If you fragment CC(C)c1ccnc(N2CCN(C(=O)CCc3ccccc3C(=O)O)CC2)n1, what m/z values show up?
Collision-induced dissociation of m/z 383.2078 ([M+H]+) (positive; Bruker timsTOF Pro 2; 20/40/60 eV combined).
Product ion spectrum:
103.0547 <372> C8H7+
131.0496 <635> C9H7O+
133.0656 <106> C9H9O+
149.0603 <95> C9H9O2+
149.0951 <136>
159.0446 <92> C10H7O2+
164.1187 <674> C9H14N3+
190.1344 <252> C11H16N3+
205.1453 <172> C11H17N4+
207.1609 <494> C11H19N4+
365.1981 <1000> C21H25N4O2+
383.2084 <493> C21H27N4O3+
